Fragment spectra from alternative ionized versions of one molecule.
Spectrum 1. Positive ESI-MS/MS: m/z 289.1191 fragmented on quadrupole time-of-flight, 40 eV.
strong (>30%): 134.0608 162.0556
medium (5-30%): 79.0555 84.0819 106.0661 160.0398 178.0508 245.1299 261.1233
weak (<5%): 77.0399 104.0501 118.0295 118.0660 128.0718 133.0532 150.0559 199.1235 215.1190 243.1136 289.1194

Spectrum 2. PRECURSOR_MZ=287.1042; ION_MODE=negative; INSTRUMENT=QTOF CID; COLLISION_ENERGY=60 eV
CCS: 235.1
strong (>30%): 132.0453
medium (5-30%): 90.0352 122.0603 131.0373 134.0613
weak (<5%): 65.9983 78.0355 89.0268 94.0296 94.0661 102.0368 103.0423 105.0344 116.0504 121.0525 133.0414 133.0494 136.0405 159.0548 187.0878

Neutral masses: 288.1118 from 289.1191 as [M+H]+; 288.1115 from 287.1042 as [M-H]-.
{"formula": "C15H16N2O4", "fragments": "from the [M+H]+ precursor, 245.1299 C14H17N2O2+; 162.0556 C9H8NO2+; 134.0608 C8H8NO+; 106.0661 C7H8N+; 84.0819 C5H10N+", "smiles": "Cc1ccc2oc(C(=O)N3CCCCC3C(=O)O)cc2n1"}
